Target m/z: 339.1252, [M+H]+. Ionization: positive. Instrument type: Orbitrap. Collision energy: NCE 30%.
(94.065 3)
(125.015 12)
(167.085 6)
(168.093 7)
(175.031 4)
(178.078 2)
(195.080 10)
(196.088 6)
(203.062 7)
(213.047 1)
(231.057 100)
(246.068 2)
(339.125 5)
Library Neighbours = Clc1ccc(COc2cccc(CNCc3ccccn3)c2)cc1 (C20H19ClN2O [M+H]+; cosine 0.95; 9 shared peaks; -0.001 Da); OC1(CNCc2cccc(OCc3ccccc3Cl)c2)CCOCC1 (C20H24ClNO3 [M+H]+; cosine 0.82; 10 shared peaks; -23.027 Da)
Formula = C20H19ClN2O
Smiles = Clc1ccccc1COc1cccc(CNCc2cccnc2)c1
Name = N-{3-[(2-chlorobenzyl)oxy]benzyl}-N-(3-pyridinylmethyl)amine
